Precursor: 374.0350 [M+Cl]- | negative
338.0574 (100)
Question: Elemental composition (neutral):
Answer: C14H15Cl2N5O
Question: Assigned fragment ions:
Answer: 338.0574 C14H14Cl2N5O-
Question: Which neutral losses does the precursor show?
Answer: ClH (hydrogen chloride) to 338.0574
Question: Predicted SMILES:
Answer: O=C(Nc1cccc(Cl)c1Cl)N1CCCC(n2ccnn2)C1
Question: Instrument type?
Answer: Bruker timsTOF Pro 2
Question: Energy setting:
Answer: 20 eV
Question: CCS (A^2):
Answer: 183.8
